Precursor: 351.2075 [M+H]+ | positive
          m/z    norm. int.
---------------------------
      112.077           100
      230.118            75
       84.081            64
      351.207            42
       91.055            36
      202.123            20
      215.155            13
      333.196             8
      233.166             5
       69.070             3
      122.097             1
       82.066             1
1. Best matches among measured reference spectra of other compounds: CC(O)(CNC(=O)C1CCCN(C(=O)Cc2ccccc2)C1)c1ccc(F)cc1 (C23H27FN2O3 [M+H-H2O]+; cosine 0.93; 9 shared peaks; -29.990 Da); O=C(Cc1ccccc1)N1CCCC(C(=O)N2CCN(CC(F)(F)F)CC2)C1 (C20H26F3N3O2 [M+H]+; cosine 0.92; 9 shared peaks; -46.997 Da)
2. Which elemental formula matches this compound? C22H26N2O2
3. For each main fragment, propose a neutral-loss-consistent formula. 230.118 C14H16NO2+; 202.123 C13H16NO+; 112.077 C6H10NO+; 91.055 C7H7+; 84.081 C5H10N+
4. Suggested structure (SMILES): Cc1ccc(C)c(NC(=O)C2CCCN(C(=O)Cc3ccccc3)C2)c1
5. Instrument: Bruker timsTOF Pro 2
6. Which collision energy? 20/40/60 eV combined
7. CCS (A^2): 184.7
